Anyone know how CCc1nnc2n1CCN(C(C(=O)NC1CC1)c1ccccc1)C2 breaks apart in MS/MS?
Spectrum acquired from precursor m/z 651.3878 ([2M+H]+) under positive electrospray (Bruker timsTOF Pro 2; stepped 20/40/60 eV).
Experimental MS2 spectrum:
326.198 [100] / 152.106 [12] / 151.099 [7] / 241.145 [5] / 146.098 [2]
